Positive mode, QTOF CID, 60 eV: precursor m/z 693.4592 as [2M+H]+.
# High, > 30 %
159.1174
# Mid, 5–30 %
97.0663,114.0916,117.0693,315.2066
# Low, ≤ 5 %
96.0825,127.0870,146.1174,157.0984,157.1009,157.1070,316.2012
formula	C20H30N2O3
fragments	315.2066 C19H27N2O2+; 159.1174 C12H15+; 146.1174 C7H16NO2+; 117.0693 C9H9+; 114.0916 C6H12NO+; 97.0663 C6H9O+
smiles	COC1(CNC(=O)NC2c3ccccc3CCC2(C)C)CCOCC1
